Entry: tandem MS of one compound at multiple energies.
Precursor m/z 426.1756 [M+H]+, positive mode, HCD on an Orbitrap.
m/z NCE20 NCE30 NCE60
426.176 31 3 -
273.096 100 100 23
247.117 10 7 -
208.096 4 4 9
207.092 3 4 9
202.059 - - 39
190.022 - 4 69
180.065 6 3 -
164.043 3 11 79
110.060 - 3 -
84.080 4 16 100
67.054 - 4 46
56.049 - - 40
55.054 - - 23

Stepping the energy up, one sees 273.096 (C11H12F3N4O+) lose its lead to 84.080 (C5H10N+).
MolecularFormula: C19H22F3N5O3. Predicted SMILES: COc1ccc(NC(=O)N2CCC(Nc3cc(C(F)(F)F)ncn3)CC2)cc1OC.
